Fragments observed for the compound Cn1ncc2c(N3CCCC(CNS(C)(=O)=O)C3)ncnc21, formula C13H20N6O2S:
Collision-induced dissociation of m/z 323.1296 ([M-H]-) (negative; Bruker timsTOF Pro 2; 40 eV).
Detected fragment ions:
intense (> 30 %): 93.997, 148.063, 216.126
moderate (5–30 %): 63.963, 78.972, 78.986, 133.051, 161.070, 189.070, 214.111, 245.152
faint (≤ 5 %): 64.972
Collision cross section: 178.6
